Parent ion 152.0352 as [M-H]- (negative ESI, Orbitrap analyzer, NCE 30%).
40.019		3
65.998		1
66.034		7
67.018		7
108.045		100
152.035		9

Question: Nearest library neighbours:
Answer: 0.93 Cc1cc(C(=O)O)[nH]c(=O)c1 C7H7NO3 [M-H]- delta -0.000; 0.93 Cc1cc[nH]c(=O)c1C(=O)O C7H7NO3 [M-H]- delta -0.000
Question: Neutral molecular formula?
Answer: C7H7NO3
Question: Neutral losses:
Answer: CO2 (carbon dioxide) to 108.045
Question: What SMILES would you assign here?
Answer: Nc1ccc(C(=O)O)c(O)c1
Question: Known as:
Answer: 4-Aminosalicylic acid
